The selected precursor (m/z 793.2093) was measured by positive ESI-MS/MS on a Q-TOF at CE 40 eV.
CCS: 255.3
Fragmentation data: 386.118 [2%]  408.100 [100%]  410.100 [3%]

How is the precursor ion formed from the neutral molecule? [2M+Na]+. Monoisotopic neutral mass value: 385.1096. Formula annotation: C19H19N3O4S.
